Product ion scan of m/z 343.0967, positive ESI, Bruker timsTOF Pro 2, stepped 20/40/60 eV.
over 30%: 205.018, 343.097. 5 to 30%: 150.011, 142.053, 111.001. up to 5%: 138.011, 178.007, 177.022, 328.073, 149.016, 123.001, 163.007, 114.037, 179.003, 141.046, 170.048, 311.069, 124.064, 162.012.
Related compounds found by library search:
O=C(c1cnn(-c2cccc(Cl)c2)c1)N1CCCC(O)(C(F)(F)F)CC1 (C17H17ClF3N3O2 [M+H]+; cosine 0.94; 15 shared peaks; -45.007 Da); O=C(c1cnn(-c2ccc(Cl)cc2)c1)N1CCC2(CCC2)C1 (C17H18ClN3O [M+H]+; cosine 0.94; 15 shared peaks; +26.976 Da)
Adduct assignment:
[M+H]+
Neutral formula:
C17H15ClN4O2
Annotate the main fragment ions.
205.018 C10H6ClN2O+, 142.053 C9H6N2+, 111.001 C6H4Cl+
Which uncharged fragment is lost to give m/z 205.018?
C7H10N2O
2D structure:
c1(C)cnc(OC)c(NC(=O)c2cnn(-c3cccc(Cl)c3)c2)c1
